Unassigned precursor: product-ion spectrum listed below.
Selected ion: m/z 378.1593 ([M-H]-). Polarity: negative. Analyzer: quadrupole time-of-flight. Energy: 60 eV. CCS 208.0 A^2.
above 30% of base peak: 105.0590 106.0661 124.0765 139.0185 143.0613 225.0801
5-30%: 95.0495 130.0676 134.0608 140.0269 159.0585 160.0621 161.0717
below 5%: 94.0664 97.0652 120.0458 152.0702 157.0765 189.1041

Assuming [M-H]-, subtracting the adduct gives 378.1593 + 1.0073 = 379.1666 Da for the neutral.
Within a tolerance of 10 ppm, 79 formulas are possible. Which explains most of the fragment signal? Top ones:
C19H26ClN3O3 +0.8 ppm, 98%
C18H26N3O4P +1.3 ppm, 100%
C17H22FN5O4 +2.6 ppm, 100%
C17H25N5O3S -3.3 ppm, 100%
C15H19F2N9O -3.9 ppm, 100%
Fragment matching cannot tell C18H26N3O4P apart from C19H26ClN3O3; the correct formula is C19H26ClN3O3 (+0.8 ppm, RDBE 8).
Taking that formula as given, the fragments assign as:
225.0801 C11H14ClN2O-, loss of C8H11NO2
161.0717 C9H9N2O-, loss of C10H16ClNO2
143.0613 C9H7N2-, loss of C10H18ClNO3
134.0608 C8H8NO-, loss of C11H17ClN2O2
124.0765 C7H10NO-, loss of C12H15ClN2O2
106.0661 C7H8N-, loss of C12H17ClN2O3
105.0590 C7H7N-, loss of C12H18ClN2O3
Putative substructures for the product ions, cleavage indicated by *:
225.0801 *Nc1ccc(Cl)c(CN2CCOCC2)c1
124.0765 *CCCNC(=O)C1CC1
Structure: O=C(CCCNC(=O)C1CC1)Nc1ccc(Cl)c(CN2CCOCC2)c1 (C19H26ClN3O3).
